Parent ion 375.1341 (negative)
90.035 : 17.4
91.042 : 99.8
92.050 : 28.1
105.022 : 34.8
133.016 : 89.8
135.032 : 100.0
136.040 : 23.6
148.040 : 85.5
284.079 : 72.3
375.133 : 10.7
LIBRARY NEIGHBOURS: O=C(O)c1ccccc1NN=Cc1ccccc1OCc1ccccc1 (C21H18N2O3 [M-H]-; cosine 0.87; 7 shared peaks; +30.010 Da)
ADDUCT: [M-H]-
FORMULA: C22H20N2O4
FRAGMENTS: 148.040 C8H6NO2-, 135.032 C7H5NO2-, 91.042 C6H5N-
GROUPS: carboxylic acid; methoxy; aniline nitrogen; benzene ring
SMILES: c1ccc(C(=O)O)c(NN=Cc2cccc(OC)c2OCc2ccccc2)c1
INSTRUMENT: Orbitrap ID-X, MSn scans merged into one pseudo-MS2
COLLISION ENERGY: merged NCE 15/20/40/60
